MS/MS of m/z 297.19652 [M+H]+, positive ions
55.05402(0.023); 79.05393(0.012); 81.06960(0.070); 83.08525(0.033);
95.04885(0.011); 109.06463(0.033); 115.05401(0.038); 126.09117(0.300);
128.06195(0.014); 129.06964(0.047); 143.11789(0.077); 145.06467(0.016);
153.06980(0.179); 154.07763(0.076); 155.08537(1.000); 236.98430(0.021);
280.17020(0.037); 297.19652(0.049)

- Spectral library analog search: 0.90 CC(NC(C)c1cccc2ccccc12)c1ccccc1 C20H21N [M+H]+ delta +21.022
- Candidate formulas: C11H26ClFN6 (+0.3 ppm), C19H24N2O (+1.3 ppm), C16H25FN2O2 (-2.6 ppm), C9H22F2N8O (+2.6 ppm); 8 CHNOPSFCl formulas within 5 ppm
- Neutral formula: C19H24N2O
- Write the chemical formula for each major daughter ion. 280.17020 C19H22NO+; 155.08537 C12H11+; 154.07763 C12H10+; 153.06980 C12H9+; 143.11789 C7H15N2O+; 129.06964 C10H9+; 126.09117 C7H12NO+; 81.06960 C6H9+
- Structure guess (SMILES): c1cccc2c(C(C)NC(=O)C3CCCC3CN)cccc12
- Which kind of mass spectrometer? Orbitrap ID-X
- CE: NCE 20/30/60 merged
